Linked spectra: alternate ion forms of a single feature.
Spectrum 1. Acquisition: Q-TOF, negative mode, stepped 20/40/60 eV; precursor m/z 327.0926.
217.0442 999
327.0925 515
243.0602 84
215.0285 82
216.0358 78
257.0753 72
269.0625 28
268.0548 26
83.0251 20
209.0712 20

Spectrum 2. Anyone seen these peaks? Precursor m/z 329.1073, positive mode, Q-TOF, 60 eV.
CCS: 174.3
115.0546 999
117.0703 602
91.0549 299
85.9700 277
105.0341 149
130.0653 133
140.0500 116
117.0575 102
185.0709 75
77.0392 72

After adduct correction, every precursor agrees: 328.0999 from 327.0926 as [M-H]-, 328.1000 from 329.1073 as [M+H]+.
- what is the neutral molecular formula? C16H16N4O2S
- Interpreted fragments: from the [M+H]+ precursor, 185.0709 C11H9N2O+, 77.0392 C6H5+
- Structure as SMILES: Cc1nnc(C(C)Sc2nc(=O)c(C)c(-c3ccccc3)[nH]2)o1
